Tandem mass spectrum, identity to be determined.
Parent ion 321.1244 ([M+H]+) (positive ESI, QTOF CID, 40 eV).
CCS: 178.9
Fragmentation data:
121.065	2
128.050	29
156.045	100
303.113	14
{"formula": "C19H16N2O3", "smiles": "O=C(Nc1ccc2c(c1)OCCCO2)c1cccc2cccnc12"}
